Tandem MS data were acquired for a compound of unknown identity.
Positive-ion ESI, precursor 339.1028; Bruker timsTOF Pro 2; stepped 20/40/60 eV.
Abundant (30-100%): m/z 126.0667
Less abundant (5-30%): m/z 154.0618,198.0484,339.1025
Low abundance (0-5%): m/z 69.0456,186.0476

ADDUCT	[M+H]+
FORMULA	C15H16ClFN4O2
SMILES	Cc1nn(CC(=O)N2CCCc3c(F)ccc(Cl)c32)c(=O)n1C
